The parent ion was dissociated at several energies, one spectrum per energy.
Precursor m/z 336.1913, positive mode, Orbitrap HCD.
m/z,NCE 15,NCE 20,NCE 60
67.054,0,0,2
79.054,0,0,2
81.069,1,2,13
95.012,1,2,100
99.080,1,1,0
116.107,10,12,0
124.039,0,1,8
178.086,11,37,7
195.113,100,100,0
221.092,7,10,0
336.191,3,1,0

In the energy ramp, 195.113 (C10H15N2O2+) starts as the base peak and 95.012 (C5H3O2+) ends as it.
{"adduct": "[M+H]+", "fragments": "221.092 C11H13N2O3+, 195.113 C10H15N2O2+, 178.086 C10H12NO2+, 116.107 C6H14NO+, 95.012 C5H3O2+, 81.069 C6H9+", "formula": "C17H25N3O4", "smiles": "O=C(NC1CCC(O)CC1)NC1CCN(C(=O)c2ccco2)CC1"}
